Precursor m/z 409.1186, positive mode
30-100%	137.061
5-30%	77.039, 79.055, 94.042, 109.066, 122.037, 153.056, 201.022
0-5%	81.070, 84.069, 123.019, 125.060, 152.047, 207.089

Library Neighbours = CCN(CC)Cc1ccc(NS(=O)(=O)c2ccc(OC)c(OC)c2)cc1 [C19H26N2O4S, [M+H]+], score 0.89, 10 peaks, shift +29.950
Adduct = [M+H]+
Formula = C17H20N4O6S
Fragments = 207.089 C9H11N4O2+, 201.022 C8H9O4S+, 152.047 C6H6N3O2+, 137.061 C8H9O2+, 123.019 C5H3N2O2+, 109.066 C7H9O+, 79.055 C6H7+, 77.039 C6H5+
Smiles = COc1ccc(S(=O)(=O)N2CCN(C(=O)c3ccc(=O)[nH]n3)CC2)cc1OC
Name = 6-[4-(3,4-dimethoxybenzenesulfonyl)piperazine-1-carbonyl]-2,3-dihydropyridazin-3-one
Instrument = Bruker timsTOF Pro 2
Collision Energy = 40 eV
Ccs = 194.8
